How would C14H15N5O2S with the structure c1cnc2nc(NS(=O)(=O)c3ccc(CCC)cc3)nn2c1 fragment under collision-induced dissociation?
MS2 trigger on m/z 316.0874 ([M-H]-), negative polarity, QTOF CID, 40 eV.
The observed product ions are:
- +++ > 30 %: 183.0489 [C9H11O2S-] 119.0867 [C9H11-]
- ++ 5–30 %: 223.0548 316.0881 [C14H14N5O2S-] 287.0489 [C12H9N5O2S-] 119.0361 [C5H3N4-] 135.0810
- + ≤ 5 %: 133.0396 134.0472 [C5H4N5-] 63.9640 [O2S-] 194.0148 105.0335
